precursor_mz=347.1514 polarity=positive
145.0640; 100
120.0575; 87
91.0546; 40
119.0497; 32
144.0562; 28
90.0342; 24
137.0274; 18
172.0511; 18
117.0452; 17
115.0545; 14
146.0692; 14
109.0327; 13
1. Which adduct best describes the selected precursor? [M+H]+
2. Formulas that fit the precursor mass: C17H19FN4O3 (0.0 ppm), C10H25ClFN6O2P (-2.3 ppm), C20H18N4O2 (+3.3 ppm), C14H29Cl2FN2S (+8.3 ppm), C11H26N2O8S (+9.1 ppm); 70 CHNOPSFCl formulas within 10 ppm
3. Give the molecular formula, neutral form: C20H18N4O2
4. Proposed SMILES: C#CCOc1ccc(CCNC(=O)c2cccc(-n3cncn3)c2)cc1
5. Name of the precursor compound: N-{2-[4-(prop-2-yn-1-yloxy)phenyl]ethyl}-3-(1H-1,2,4-triazol-1-yl)benzamide
6. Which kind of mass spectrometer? Bruker timsTOF Pro 2
7. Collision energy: 60 eV
8. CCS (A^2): 177.0
